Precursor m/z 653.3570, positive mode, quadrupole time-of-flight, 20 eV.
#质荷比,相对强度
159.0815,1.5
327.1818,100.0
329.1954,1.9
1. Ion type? [2M+H]+
2. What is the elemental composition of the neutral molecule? C18H22N4O2
3. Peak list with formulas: 327.1818 C18H23N4O2+
4. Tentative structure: O=C(c1ccc2c(c1)CCCC2)N1CCCCC1c1nc(=O)[nH][nH]1
5. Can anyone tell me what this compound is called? 5-[1-(5,6,7,8-tetrahydronaphthalene-2-carbonyl)piperidin-2-yl]-2,3-dihydro-1H-1,2,4-triazol-3-one
